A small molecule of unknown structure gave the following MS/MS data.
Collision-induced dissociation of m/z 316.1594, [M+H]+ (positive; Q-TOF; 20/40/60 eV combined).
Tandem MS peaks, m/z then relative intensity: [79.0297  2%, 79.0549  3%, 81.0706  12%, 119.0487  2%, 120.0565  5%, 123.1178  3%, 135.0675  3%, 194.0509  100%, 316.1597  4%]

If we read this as [M+H]+, the neutral should be 316.1594 - 1.0073 = 315.1521 Da.
Elemental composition C16H21N5S (+1.1 ppm, RDBE 9), picked from 31 formulas within 10 ppm.
Proposed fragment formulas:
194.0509 C7H8N5S+, loss of C9H14
81.0706 C6H9+, loss of C10H13N5S
79.0549 C6H7+, loss of C10H15N5S
Answer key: 2-(5-{[(cyclooct-4-en-1-yl)methyl]sulfanyl}-4-methyl-4H-1,2,4-triazol-3-yl)pyrazine (C16H21N5S); SMILES C1CCC=CCCC1CSc1nnc(-c2cnccn2)n1C
